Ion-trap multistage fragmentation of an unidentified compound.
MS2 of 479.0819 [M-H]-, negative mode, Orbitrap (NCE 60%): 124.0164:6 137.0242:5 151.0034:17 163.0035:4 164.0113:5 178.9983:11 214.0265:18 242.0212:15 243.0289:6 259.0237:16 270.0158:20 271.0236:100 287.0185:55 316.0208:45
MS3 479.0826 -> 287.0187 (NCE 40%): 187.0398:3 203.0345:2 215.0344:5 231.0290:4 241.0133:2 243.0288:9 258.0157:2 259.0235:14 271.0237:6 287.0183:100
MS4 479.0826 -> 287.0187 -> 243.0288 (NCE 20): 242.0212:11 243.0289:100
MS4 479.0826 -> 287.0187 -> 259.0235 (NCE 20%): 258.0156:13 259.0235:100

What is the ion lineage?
C21H19O13- -(C7H12O6)-> C14H7O7- -(CO2)-> C13H7O5-
C21H19O13- -(C7H12O6)-> C14H7O7- -(CO)-> C13H7O6-
Which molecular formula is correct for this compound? C21H20O13. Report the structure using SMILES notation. O=c1c(OC2OC(CO)C(O)C(O)C2O)c(-c2cc(O)c(O)c(O)c2)oc2cc(O)cc(O)c12. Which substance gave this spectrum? myricetin-3-O-hexoside. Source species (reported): Betula pubescens, Betula pendula, Vitis vinifera, Trifolium repens and 57 more.
